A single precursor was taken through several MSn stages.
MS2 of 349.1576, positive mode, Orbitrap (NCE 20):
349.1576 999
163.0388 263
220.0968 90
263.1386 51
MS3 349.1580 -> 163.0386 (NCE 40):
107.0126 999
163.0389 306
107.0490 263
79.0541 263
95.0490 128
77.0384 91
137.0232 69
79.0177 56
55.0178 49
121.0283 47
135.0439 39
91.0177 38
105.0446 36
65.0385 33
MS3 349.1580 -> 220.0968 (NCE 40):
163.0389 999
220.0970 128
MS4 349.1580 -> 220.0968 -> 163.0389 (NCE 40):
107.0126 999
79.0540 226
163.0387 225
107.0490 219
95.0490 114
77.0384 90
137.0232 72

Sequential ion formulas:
C18H25N2O3S+ -(C9H18N2S)-> C9H7O3+
C18H25N2O3S+ -(C6H11NS)-> C12H14NO3+ -(C3H7N)-> C9H7O3+
Adduct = [M+H]+
Formula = C18H24N2O3S
Smiles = O=C(c1cccc2c1OCCO2)N1CCCN(C2CCSC2)CC1
